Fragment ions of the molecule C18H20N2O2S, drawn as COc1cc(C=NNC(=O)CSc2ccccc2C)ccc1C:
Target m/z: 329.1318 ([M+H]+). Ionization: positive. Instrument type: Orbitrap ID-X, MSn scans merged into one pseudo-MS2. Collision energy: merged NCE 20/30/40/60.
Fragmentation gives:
m/z=43.029 | i=21 | ion=CH3N2+ / m/z=44.979 | i=27 | ion=CHS+ / m/z=65.038 | i=14 / m/z=78.046 | i=10 | ion=C6H6+ / m/z=91.054 | i=28 | ion=C7H7+ / m/z=104.049 | i=9 | ion=C7H6N+ / m/z=121.065 | i=13 | ion=C8H9O+ / m/z=133.052 | i=13 | ion=C8H7NO+ / m/z=135.080 | i=9 / m/z=137.042 | i=27 | ion=C8H9S+ / m/z=139.075 | i=10 / m/z=148.075 | i=27 | ion=C9H10NO+ / m/z=149.071 | i=8 | ion=C8H9N2O+ / m/z=163.086 | i=6 | ion=C9H11N2O+ / m/z=165.102 | i=100 | ion=C9H13N2O+ / m/z=329.132 | i=27 | ion=C18H21N2O2S+
